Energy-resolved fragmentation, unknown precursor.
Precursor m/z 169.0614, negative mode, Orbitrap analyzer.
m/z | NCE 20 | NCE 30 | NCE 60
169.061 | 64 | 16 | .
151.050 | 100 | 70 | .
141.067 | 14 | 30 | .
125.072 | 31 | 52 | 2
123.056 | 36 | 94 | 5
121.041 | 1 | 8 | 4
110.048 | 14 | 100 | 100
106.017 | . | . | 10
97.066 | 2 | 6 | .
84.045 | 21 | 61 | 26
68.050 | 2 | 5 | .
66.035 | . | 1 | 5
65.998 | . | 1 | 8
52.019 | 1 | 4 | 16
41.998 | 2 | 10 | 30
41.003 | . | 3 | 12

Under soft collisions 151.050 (C7H7N2O2-) leads; under hard collisions 110.048 (C5H6N2O-) leads.
adduct: [M-H]-
formula: C7H10N2O3
smiles: CC1=NN(C)C(=O)C1CC(=O)O
